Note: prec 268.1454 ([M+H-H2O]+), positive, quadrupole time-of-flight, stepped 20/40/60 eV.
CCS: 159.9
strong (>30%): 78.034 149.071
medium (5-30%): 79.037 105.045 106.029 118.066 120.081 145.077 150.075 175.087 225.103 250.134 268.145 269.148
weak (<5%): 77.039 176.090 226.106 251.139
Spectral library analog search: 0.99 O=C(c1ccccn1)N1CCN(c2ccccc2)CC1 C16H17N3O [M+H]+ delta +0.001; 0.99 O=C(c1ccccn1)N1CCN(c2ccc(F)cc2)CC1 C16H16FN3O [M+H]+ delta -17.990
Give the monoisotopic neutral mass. 285.1477
Which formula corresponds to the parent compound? C16H19N3O2
Putative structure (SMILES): CN(c1cc(C(N)=O)ccn1)C(C)c1ccc(OC)cc1
Compound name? 2-{[1-(4-methoxyphenyl)ethyl](methyl)amino}pyridine-4-carboxamide
